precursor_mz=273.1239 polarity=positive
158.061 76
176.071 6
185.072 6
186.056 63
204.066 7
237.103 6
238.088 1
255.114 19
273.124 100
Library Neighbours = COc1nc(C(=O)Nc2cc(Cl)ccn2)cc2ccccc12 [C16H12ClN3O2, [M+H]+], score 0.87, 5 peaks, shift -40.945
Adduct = [M+H]+
Neutral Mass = 272.1161
Formula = C15H16N2O3
Fragments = 255.114 C15H15N2O2+; 237.103 C15H13N2O+; 186.056 C11H8NO2+; 185.072 C11H9N2O+; 158.061 C10H8NO+
Smiles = COc1ccc2nc(C(=O)NC3CC(O)C3)ccc2c1
Instrument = Bruker timsTOF Pro 2
Collision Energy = 20 eV
Ccs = 165.4
